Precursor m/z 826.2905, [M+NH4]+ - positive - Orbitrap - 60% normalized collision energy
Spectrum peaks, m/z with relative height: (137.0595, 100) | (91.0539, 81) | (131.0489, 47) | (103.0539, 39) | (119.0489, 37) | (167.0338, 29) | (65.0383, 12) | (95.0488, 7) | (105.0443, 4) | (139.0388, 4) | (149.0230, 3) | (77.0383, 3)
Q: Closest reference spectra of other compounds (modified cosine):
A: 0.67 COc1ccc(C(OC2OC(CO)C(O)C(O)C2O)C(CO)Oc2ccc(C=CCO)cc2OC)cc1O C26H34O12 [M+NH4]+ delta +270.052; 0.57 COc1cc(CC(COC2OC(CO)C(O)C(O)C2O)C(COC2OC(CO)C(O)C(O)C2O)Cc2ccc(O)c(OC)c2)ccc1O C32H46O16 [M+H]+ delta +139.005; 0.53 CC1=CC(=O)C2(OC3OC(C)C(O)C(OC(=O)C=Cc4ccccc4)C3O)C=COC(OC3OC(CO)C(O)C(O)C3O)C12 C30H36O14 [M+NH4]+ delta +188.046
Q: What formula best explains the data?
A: C41H44O17
Q: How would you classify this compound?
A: Prenol lipids / Terpene glycosides
Q: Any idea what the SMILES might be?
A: O=C(C=Cc1ccccc1)OCC=C1C(OC2OC(CO)C(O)C(O)C2O)OC=C(C(=O)OCCc2ccc(O)c(O)c2)C1CC(=O)OCCc1ccc(O)c(O)c1
